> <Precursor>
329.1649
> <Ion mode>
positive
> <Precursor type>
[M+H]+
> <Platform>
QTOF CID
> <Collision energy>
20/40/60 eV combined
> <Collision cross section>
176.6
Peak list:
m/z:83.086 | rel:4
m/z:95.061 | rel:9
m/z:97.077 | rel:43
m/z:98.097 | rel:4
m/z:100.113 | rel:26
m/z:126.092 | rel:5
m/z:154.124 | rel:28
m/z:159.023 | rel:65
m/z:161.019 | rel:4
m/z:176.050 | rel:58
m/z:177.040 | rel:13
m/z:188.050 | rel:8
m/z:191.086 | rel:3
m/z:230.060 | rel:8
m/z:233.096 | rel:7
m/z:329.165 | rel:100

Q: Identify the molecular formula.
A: C14H24N4O3S
Q: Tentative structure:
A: Cc1nc(S(=O)(=O)NCCC(=O)N2CCCC(C)C2)cn1C
